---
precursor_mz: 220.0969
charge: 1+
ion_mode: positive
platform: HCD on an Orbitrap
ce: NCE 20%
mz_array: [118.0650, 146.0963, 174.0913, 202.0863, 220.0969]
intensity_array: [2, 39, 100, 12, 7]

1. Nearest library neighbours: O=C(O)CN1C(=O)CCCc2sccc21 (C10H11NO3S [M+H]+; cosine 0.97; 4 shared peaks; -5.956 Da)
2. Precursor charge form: [M+H]+
3. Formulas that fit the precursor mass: C12H13NO3 (+0.4 ppm), C10H15F2NS (+1.4 ppm), C7H14ClN5O (+4.3 ppm), C9H14FNO4 (-4.9 ppm)
4. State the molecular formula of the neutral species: C12H13NO3
5. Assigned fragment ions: 202.0863 C12H12NO2+; 174.0913 C11H12NO+; 146.0963 C10H12N+
6. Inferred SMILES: C1CC(=O)N(CC(=O)O)c2ccccc2C1
